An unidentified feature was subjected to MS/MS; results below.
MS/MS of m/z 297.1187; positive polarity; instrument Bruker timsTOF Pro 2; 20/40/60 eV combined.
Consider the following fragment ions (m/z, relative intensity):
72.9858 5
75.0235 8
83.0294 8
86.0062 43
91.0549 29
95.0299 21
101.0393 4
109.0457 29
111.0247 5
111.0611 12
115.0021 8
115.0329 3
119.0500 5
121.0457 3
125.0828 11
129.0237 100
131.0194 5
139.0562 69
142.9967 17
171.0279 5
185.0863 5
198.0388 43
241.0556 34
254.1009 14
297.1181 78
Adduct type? [M+H]+. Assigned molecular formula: C13H17FN4OS. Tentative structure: c1cccc(F)c1OCCSc1nnnn1CC(C)C.
